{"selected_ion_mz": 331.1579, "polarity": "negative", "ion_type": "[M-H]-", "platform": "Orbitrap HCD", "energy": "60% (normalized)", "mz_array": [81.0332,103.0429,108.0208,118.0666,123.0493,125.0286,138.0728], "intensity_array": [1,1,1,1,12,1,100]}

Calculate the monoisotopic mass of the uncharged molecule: 332.1649. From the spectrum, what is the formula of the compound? C17H21FN4O2. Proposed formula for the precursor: C17H20FN4O2-. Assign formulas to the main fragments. 138.0728 C8H9FN-, 123.0493 C7H6FN-. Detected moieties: urea; benzene ring; pyrazole; aryl fluoride. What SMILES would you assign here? CCc1ccc(NC(=O)Nc2cnn(CC3CCCO3)c2)cc1F.
